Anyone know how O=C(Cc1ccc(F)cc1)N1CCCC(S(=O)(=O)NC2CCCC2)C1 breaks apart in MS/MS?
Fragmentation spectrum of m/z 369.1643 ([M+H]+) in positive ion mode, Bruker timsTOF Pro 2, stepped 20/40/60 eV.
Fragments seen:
| m/z | rel. int. | ion |
|---|---|---|
| 83.030 | 3 |  |
| 84.082 | 80 | C5H10N+ |
| 86.098 | 2 | C5H12N+ |
| 109.046 | 52 | C7H6F+ |
| 148.043 | 3 | C5H10NO2S+ |
| 165.070 | 13 |  |
| 220.114 | 62 | C13H15FNO+ |
| 233.133 | 16 |  |
| 284.076 | 27 | C13H15FNO3S+ |
| 301.103 | 50 | C13H18FN2O3S+ |
| 369.165 | 100 | C18H26FN2O3S+ |
Ion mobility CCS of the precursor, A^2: 185.6
